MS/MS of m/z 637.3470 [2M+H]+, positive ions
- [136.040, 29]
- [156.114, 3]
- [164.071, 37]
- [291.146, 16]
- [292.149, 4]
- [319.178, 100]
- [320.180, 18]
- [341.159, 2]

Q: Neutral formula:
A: C16H22N4O3
Q: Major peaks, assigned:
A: 319.178 C16H23N4O3+; 164.071 C9H10NO2+; 136.040 C7H6NO2+
Q: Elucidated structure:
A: CCOc1nccc(C)c1C(=O)N1CCC2C(C1)NC(=O)N2C
Q: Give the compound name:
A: (3aR,7aS)-5-(2-ethoxy-4-methylpyridine-3-carbonyl)-1-methyl-octahydro-1H-imidazo[4,5-c]pyridin-2-one
Q: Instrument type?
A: Bruker timsTOF Pro 2
Q: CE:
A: stepped 20/40/60 eV
Q: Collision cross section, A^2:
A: 244.6
